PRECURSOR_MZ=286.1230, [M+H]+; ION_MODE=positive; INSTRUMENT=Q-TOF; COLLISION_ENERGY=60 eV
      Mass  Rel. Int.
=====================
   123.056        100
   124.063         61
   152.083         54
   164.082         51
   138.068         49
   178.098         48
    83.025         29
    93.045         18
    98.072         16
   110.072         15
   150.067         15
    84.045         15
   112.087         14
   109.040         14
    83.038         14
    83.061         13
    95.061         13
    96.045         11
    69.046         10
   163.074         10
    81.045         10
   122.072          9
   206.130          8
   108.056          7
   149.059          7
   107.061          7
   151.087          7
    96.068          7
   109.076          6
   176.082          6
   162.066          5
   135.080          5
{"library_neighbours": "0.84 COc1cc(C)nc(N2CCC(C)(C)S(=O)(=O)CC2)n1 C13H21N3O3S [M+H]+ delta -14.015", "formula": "C12H19N3O3S", "smiles": "Cc1cc(OC)nc(N2CCS(=O)(=O)CC(C)C2)n1", "name": "4-(4-methoxy-6-methylpyrimidin-2-yl)-6-methyl-1lambda6,4-thiazepane-1,1-dione"}
